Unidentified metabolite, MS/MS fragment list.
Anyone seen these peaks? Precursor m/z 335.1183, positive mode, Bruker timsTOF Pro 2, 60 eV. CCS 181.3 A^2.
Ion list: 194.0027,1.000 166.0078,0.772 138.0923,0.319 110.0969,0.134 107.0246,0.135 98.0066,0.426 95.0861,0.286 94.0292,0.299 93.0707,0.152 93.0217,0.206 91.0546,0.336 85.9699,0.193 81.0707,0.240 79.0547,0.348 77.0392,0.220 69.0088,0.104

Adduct [M+H]+ -> M = 335.1183 - 1.0073 = 334.1110 Da
10 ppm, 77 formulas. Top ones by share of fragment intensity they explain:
C12H19FN4O4S -0.2 ppm, 81%
C15H18N4O3S +3.2 ppm, 100%
C14H20ClFN2O4 +4.4 ppm, 88%
C13H20FN2O5P +4.9 ppm, 88%
Since C15H18N4O3S explains more fragment intensity than any rival, it was chosen (+3.2 ppm, RDBE 9).
Candidate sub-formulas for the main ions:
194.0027 C7H4N3O2S+, loss of C8H15NO
166.0078 C6H4N3OS+, loss of C9H15NO2
138.0923 C8H12NO+, loss of C7H7N3O2S
95.0861 C7H11+, loss of C8H8N4O3S
94.0292 C5H4NO+, loss of C10H15N3O2S
91.0546 C7H7+, loss of C8H12N4O3S
79.0547 C6H7+, loss of C9H12N4O3S
Everything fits O=C(Nc1nnc(-c2ccco2)s1)N1CCC2(CCOCC2)C1, a C15H18N4O3S molecule.
